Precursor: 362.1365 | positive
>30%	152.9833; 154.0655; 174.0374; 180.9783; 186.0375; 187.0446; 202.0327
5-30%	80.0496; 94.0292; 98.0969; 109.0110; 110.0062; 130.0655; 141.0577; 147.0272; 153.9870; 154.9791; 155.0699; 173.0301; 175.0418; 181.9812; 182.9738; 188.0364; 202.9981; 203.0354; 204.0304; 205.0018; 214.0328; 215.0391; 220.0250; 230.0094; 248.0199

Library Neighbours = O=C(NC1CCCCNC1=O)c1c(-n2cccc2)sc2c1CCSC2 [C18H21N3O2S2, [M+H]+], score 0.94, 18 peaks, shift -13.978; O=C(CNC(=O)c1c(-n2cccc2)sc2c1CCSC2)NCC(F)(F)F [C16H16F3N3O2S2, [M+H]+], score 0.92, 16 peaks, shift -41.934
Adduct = [M+H]+
Candidate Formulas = C12H20ClF4N5O (-0.1 ppm), C14H24Cl2F3N3 (-2.0 ppm), C17H28ClNOS2 (-2.4 ppm), C18H23N3OS2 (+2.7 ppm), C20H24ClNOS (+7.0 ppm); 85 CHNOPSFCl formulas within 10 ppm
Formula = C18H23N3OS2
Fragments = 202.0327 C11H8NOS+; 187.0446 C11H9NS+; 186.0375 C11H8NS+; 180.9783 C8H5OS2+; 174.0374 C10H8NS+; 173.0301 C10H7NS+; 152.9833 C7H5S2+; 80.0496 C5H6N+
Smiles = CN1CCC(NC(=O)c2c(-n3cccc3)sc3c2CCSC3)CC1
Instrument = Bruker timsTOF Pro 2
Collision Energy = 60 eV
Ccs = 187.4
